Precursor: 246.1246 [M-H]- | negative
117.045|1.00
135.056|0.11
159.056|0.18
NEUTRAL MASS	247.1321
FORMULA	C13H17N3O2
FRAGMENTS	159.056 C9H7N2O-; 135.056 C7H7N2O-; 117.045 C7H5N2-
GROUPS	amide; primary amine; benzene ring
SMILES	NC(=O)c1ccccc1NC(=O)CC1(N)CCC1
INSTRUMENT	Bruker timsTOF Pro 2
COLLISION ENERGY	40 eV
CCS	159.9
